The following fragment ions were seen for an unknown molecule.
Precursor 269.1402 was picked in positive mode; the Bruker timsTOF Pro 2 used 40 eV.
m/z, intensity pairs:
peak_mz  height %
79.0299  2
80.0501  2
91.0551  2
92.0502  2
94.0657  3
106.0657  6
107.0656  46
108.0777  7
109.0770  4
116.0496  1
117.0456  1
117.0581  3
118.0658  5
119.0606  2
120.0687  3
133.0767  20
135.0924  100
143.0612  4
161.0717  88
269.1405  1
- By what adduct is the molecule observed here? [M+H]+
- Monoisotopic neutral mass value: 268.1324
- Deduce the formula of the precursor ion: C15H17N4O+
- Main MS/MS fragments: 161.0717 C9H9N2O+, 135.0924 C8H11N2+, 133.0767 C8H9N2+
- Which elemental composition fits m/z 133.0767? C8H9N2+
- The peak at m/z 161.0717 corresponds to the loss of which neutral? C6H8N2
- Determine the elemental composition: C15H16N4O
- How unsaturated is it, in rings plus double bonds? 10
- Predicted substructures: amide; pyridine
- Structure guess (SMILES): Cc1cnc2c(c1)N(C(=O)C(C)c1cnccn1)CC2
